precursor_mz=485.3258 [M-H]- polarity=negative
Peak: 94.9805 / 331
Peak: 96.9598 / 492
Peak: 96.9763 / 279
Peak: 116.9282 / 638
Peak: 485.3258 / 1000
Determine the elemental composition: C30H46O5
MS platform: Orbitrap ID-X
Which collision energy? 20% (normalized)
